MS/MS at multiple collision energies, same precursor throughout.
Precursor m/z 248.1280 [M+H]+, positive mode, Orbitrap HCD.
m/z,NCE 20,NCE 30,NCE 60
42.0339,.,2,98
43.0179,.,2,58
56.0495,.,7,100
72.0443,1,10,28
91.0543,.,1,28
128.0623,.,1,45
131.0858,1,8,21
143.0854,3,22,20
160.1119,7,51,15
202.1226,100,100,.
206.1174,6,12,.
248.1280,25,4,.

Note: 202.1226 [C13H16NO+] is the top peak at low CE, replaced by 56.0495 [C3H6N+] once the energy is high.
Note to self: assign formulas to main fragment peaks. 206.1174 C12H16NO2+; 202.1226 C13H16NO+; 160.1119 C11H14N+; 143.0854 C11H11+; 131.0858 C10H11+; 128.0623 C10H8+; 91.0543 C7H7+; 72.0443 C3H6NO+. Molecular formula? C14H17NO3. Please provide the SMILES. c1cccc(C2(C(=O)O)CCN(C(C)=O)CC2)c1.
